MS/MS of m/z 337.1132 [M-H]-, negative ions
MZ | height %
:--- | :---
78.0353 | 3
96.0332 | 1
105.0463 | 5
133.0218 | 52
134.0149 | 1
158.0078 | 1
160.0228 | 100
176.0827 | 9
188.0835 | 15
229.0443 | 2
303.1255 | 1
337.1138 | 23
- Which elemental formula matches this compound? C18H18N4OS
- Best-matching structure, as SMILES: c1cnccc1CNC(=O)NC(C)c1nc(-c2ccccc2)cs1
- Instrument: Bruker timsTOF Pro 2
- Energy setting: stepped 20/40/60 eV
- Collision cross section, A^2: 181.2
